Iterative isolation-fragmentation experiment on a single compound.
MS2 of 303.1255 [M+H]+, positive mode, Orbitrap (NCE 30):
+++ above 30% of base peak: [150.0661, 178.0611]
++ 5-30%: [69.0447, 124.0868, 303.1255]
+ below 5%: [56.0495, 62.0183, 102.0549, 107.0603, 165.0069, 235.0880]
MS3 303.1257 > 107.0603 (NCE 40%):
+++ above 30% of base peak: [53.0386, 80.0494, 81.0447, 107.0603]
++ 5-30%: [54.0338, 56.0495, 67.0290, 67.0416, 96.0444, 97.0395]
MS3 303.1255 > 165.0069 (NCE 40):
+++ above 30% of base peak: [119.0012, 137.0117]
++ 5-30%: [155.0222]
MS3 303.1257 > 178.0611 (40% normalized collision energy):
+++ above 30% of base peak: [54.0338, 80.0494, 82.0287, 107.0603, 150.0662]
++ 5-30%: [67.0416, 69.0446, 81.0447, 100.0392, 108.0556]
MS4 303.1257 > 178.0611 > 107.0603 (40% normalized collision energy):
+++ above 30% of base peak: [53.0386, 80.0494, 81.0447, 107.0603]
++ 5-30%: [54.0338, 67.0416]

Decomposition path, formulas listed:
C15H16FN4O2+ -(C9H9FN2O2)-> C6H7N2+
C15H16FN4O2+ -(C7H8FN)-> C8H8N3O2+ -(C2HNO2)-> C6H7N2+
1. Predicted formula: C15H15FN4O2
2. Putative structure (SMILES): Cc1ccc(F)c(N2C(=O)NC(C)(Cn3cccn3)C2=O)c1
